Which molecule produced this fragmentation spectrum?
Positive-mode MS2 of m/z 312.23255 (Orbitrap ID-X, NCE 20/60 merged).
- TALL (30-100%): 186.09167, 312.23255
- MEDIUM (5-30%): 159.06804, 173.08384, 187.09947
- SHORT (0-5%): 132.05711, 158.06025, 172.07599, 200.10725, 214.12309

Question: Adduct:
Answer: [M+H]+
Question: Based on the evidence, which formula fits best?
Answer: C21H29NO
Question: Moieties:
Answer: benzene ring; pyridine
Question: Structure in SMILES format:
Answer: CCCCC=CCCCCCc1cc(=O)c2ccccc2n1C
Question: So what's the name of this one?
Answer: (Z)-1-Methyl-2-(undec-6-enyl)quinolin-4(1H)-one
Question: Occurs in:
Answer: Tetradium ruticarpum
